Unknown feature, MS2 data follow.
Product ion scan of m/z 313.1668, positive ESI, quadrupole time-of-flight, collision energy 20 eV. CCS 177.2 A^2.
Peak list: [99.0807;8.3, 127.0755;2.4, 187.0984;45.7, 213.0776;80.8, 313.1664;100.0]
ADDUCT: [M+H]+
FORMULA: C17H20N4O2
SMILES: C1COC(C)C(C(=O)Nc2nc3cc(C#N)ccc3n2CC)C1
